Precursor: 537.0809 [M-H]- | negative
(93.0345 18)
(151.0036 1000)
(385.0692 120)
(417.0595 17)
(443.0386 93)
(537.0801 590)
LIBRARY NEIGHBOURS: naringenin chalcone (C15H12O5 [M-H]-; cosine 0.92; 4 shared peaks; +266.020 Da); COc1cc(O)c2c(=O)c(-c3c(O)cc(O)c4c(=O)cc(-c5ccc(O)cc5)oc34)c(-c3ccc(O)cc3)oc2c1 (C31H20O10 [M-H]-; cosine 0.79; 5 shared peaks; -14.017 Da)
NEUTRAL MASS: 538.0900
FORMULA: C30H18O10
FRAGMENTS: 443.0386 C24H11O9-, 385.0692 C23H13O6-, 151.0036 C7H3O4-
SMILES: O=c1c(-c2c(O)cc(O)c3c(=O)cc(-c4ccc(O)cc4)oc23)c(-c2ccc(O)cc2)oc2cc(O)cc(O)c12
NAME: 3,8'-Biapigenin
MAIN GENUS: Hypericum
INSTRUMENT: Orbitrap ID-X
COLLISION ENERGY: NCE 20%
